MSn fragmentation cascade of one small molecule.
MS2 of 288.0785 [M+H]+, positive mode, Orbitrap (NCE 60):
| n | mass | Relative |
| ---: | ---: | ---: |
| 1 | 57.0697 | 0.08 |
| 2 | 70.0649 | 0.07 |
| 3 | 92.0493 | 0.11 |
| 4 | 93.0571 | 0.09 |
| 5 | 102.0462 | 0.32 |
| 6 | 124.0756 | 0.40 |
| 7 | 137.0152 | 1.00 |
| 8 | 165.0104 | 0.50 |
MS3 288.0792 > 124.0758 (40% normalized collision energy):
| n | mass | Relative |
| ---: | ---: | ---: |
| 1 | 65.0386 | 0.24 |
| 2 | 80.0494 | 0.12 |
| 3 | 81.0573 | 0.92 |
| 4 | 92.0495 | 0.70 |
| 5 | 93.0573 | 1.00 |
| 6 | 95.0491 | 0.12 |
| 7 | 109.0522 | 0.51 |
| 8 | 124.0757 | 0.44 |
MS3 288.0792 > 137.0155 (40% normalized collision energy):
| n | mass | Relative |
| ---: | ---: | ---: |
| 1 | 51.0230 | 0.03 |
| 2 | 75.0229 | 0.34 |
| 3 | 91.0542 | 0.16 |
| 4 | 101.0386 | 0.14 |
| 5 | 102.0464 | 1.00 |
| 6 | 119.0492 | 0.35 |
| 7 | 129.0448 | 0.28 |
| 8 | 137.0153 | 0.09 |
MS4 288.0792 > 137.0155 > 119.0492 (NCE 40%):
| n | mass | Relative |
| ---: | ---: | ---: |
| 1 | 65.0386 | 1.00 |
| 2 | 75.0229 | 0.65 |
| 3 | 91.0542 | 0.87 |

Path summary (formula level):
C16H15ClNO2+ -(C9H5ClO)-> C7H10NO+
C16H15ClNO2+ -(C8H9NO2)-> C8H6Cl+
1. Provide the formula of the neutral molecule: C16H14ClNO2
2. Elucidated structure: COc1cccc(NC(=O)C=Cc2ccc(Cl)cc2)c1
